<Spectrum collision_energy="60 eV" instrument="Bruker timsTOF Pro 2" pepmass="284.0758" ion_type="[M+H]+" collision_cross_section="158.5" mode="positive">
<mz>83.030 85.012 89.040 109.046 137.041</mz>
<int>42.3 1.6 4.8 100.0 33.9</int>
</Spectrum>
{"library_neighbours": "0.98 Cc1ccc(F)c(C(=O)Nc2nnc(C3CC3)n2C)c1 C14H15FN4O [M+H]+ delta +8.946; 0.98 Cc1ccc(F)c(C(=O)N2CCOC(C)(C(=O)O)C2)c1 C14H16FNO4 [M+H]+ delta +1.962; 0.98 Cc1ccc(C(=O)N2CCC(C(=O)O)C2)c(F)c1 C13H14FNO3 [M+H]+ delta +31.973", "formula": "C13H14FNO3S", "fragments": "137.041 C8H6FO+; 109.046 C7H6F+", "smiles": "C1CSCC1(NC(=O)c1cc(C)ccc1F)C(=O)O"}
